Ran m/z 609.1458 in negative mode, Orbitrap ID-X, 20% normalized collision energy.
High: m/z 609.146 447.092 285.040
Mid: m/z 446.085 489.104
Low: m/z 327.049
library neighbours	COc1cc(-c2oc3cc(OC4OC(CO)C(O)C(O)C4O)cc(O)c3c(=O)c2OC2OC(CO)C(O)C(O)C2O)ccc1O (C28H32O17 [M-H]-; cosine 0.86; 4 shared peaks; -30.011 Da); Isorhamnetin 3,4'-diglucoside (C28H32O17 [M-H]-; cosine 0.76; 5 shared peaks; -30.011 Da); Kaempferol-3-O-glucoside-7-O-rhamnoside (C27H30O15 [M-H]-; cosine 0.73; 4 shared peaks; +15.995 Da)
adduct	[M-H]-
formula	C27H30O16
class	Phenylpropanoids and polyketides / Flavonoids
np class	Shikimates and Phenylpropanoids / Flavonoids
groups	phenol, alcohol, glycoside, benzene ring
name	Kaempferol 3,7-diglucoside
smiles	O=c1c(OC2OC(CO)C(O)C(O)C2O)c(-c2ccc(O)cc2)oc2cc(OC3OC(CO)C(O)C(O)C3O)cc(O)c12
reported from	Vicia faba, Trigonella foenum-graecum, Wisteria floribunda, Vicia sepium and 10 more
